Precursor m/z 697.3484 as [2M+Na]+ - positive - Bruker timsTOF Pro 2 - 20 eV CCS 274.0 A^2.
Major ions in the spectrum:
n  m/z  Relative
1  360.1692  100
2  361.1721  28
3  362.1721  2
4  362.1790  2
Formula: C20H23N3O2
